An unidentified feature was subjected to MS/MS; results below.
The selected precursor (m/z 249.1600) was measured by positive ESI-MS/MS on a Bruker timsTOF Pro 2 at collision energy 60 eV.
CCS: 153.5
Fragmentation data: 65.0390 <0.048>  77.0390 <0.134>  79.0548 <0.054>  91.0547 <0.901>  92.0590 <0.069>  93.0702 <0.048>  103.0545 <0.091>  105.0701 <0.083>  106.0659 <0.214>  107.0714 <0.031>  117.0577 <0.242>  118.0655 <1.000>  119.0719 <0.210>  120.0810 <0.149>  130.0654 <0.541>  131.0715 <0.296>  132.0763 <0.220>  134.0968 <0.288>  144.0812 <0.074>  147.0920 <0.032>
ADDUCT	[M+H]+
NEUTRAL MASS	248.1525
FORMULA	C14H20N2O2
GROUPS	carboxylic acid, tertiary amine, aniline nitrogen, benzene ring
SMILES	CCC(C(=O)O)N1CCN(C)c2ccccc2C1
